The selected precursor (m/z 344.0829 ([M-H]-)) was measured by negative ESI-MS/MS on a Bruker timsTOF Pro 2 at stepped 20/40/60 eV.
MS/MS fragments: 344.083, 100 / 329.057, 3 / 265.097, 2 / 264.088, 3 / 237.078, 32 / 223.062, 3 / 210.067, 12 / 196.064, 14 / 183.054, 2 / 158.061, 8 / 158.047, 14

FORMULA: C15H15N5O3S
SMILES: COc1ccc(S(=O)(=O)Nc2cccnc2-n2cncn2)c(C)c1
NAME: 4-methoxy-2-methyl-N-[2-(1H-1,2,4-triazol-1-yl)pyridin-3-yl]benzene-1-sulfonamide
